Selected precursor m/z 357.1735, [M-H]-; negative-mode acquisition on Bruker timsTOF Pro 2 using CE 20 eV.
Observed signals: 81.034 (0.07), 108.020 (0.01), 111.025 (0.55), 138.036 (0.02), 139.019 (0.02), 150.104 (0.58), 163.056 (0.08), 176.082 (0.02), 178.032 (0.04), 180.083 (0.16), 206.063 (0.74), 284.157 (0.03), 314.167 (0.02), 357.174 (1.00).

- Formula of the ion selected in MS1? C19H22FN4O2-
- Neutral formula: C19H23FN4O2
- Total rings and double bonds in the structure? 10
- Assigned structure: CC(C1CC1)n1cc(NC(=O)NC2CCCOc3cc(F)ccc32)cn1
